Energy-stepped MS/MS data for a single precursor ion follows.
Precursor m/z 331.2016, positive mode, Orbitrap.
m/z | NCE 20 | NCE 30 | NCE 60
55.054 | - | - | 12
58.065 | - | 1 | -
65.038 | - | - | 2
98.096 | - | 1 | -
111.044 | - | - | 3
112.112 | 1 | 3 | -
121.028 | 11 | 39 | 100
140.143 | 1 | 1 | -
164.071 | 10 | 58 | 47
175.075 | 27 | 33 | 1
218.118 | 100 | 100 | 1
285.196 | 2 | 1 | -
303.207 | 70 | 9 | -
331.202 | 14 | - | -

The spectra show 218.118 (C13H16NO2+) as the strongest signal at low energy, with 121.028 (C7H5O2+) taking its place at high energy.
What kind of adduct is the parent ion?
[M+H]+
Assigned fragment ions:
303.207 C18H27N2O2+; 218.118 C13H16NO2+; 175.075 C11H11O2+; 164.071 C9H10NO2+; 121.028 C7H5O2+; 55.054 C4H7+
Identify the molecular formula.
C19H26N2O3
Can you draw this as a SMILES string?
CC(C)CC1C(=O)NCCN1C(=O)c1ccc(OCC2CC2)cc1
